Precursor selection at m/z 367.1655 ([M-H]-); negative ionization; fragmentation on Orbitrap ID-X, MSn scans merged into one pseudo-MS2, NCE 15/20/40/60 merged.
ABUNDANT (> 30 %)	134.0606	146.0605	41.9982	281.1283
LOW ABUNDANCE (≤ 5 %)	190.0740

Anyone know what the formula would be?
C21H24N2O4
Propose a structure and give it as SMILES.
COC(=O)CCNC(=O)C(Cc1ccccc1)NC(=O)c1ccc(C)cc1
